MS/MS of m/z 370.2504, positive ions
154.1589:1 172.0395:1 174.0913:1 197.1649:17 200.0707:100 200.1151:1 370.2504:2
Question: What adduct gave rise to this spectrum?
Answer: [M+H]+
Question: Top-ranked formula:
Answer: C22H31N3O2
Question: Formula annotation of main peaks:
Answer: 200.0707 C12H10NO2+; 197.1649 C11H21N2O+
Question: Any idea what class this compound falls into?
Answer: Indoles and derivatives / Indolecarboxylic acids and derivatives
Question: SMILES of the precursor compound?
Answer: CCCCN1CCC(CNC(=O)c2c3n(c4ccccc24)CCCO3)CC1
Question: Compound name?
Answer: Piboserod
Question: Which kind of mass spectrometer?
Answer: Orbitrap ID-X
Question: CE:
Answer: 30% (normalized)
